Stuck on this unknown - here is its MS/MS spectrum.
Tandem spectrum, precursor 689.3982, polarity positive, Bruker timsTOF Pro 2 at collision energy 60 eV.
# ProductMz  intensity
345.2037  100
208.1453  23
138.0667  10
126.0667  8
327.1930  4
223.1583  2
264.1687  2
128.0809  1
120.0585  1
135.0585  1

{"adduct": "[2M+H]+", "neutral_mass": "344.1961", "precursor_ion": "C34H49N12O4+", "fragments": "345.2037 C17H25N6O2+, 327.1930 C17H23N6O+, 208.1453 C11H18N3O+, 138.0667 C6H8N3O+, 126.0667 C5H8N3O+", "formula": "C17H24N6O2", "rdbe": "9", "groups": "amide", "smiles": "Cc1cc(C(=O)NC2CCCCC2Cc2nn(C)c(=O)n2C)cnn1"}
